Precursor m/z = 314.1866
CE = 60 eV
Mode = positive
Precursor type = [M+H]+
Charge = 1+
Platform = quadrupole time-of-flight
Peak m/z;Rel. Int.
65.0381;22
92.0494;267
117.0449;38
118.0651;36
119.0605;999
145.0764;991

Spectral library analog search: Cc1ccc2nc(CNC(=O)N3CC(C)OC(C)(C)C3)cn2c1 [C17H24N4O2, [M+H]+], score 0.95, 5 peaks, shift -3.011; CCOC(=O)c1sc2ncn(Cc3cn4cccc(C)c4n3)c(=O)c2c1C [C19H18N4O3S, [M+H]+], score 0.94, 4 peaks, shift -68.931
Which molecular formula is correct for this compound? C18H23N3O2
What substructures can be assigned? carboxylic acid, tertiary amine, pyridine, pyrrolidine, imidazole
Annotated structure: Cc1ccc2nc(CN3C(C(=O)O)CC4CCCCC43)cn2c1
Putative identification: 1-({6-methylimidazo[1,2-a]pyridin-2-yl}methyl)-octahydro-1H-indole-2-carboxylic acid
